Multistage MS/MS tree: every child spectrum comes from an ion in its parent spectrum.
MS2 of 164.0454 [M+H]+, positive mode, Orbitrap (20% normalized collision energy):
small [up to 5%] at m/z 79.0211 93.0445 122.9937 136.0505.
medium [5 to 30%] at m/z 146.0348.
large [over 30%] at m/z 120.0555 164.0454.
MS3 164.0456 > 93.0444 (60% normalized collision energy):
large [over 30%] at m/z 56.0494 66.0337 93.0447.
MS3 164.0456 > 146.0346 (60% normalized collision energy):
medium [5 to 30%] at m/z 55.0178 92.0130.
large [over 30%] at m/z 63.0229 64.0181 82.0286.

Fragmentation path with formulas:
C7H6N3O2+ -(H2O)-> C7H4N3O+
Formula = C7H5N3O2
Name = pyrrolo[2,1-f][1,2,4]triazine-7-carboxylic acid
Smiles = O=C(O)c1ccc2cncnn12
